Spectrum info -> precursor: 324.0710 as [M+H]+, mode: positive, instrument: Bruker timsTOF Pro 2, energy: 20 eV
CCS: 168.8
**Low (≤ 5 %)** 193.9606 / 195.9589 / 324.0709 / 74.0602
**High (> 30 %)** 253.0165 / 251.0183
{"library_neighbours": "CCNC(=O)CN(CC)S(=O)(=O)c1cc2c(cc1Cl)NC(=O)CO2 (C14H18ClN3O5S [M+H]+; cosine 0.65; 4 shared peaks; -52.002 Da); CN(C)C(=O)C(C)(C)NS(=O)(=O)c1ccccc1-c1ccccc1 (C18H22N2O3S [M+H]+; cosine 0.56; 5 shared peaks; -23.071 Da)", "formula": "C14H18BrN3O", "fragments": "251.0183 C11H12BrN2+; 193.9606 C8H5BrN+", "groups": "amide; secondary amine; nitrile; benzene ring; aryl bromide", "smiles": "CN(C)C(=O)C(C)(C)NCc1ccc(C#N)cc1Br", "name": "2-{[(2-bromo-4-cyanophenyl)methyl]amino}-N,N,2-trimethylpropanamide"}
